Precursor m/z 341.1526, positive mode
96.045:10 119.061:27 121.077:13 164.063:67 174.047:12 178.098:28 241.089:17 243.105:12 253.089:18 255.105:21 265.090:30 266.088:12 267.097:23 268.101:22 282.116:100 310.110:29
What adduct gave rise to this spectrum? [M+H]+. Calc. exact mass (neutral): 340.1448. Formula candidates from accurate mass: C17H17FN6O (+1.6 ppm), C12H17F5N6 (+5.4 ppm), C11H21F5N2O4 (+9.3 ppm); 59 CHNOPSFCl formulas within 10 ppm. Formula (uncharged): C17H17FN6O. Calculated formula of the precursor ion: C17H18FN6O+. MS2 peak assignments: 282.116 C15H13FN5+; 265.090 C15H10FN4+; 164.063 C8H7FN3+. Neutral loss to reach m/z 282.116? C2H5NO. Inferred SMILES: CN1C(=O)CC(Nc2ncnc3ccc(F)cc23)C1c1ccnn1C. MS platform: Bruker timsTOF Pro 2. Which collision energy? 40 eV. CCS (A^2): 182.3.
